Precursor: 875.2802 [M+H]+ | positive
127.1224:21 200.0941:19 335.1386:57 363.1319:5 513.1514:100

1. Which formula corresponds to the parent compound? C47H44ClFN6O6S
2. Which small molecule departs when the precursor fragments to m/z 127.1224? C40H30ClFN4O6S
3. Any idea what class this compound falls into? Phenylpropanoids and polyketides / Phenylpropanoic acids
4. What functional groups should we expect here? carboxylic acid, methoxy, tertiary amine, benzene ring, piperazine, thiophene, pyrimidine
5. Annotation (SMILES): COc1ccccc1-c1nccc(COc2ccccc2CC(Oc2ncnc3sc(-c4ccc(F)cc4)c(-c4ccc(OCCN5CCN(C)CC5)c(Cl)c4C)c23)C(=O)O)n1
6. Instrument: Orbitrap ID-X
7. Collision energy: NCE 30%
